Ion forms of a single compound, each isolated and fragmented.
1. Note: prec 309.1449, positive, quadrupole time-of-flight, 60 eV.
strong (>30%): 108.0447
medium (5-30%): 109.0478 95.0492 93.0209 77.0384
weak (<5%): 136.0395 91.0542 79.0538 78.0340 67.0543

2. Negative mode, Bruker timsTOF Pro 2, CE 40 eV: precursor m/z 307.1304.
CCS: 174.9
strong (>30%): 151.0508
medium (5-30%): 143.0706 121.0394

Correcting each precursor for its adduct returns 308.1376 from 309.1449 as [M+H]+; 308.1377 from 307.1304 as [M-H]-.
Q: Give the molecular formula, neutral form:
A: C15H20N2O5
Q: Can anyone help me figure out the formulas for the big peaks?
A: from the [M+H]+ precursor, 108.0447 C6H6NO+; 95.0492 C6H7O+; 93.0209 C5H3NO+; 77.0384 C6H5+; 67.0543 C5H7+
Q: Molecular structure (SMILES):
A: COc1ccnc(C(=O)NCC(C(=O)O)C2CCOCC2)c1
Q: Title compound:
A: 3-[(4-methoxypyridin-2-yl)formamido]-2-(oxan-4-yl)propanoic acid
